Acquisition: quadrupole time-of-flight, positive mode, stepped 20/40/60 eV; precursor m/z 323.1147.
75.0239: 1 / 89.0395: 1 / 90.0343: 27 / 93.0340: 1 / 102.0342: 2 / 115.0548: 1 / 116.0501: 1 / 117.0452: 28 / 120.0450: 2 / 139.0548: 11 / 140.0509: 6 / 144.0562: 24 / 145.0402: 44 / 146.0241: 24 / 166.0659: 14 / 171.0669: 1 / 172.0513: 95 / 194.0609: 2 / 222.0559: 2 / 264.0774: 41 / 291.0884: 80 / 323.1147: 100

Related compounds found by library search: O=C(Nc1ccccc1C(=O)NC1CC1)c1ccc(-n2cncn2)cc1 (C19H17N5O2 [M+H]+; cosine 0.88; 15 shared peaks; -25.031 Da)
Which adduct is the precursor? [M+H]+
Anyone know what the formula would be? C17H14N4O3
Assign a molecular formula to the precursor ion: C17H15N4O3+
What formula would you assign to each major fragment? 291.0884 C16H11N4O2+; 172.0513 C9H6N3O+; 90.0343 C6H4N+
Determine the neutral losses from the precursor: CH4O (methanol) to 291.0884
Elucidated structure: COC(=O)c1ccccc1NC(=O)c1cccc(-n2cncn2)c1
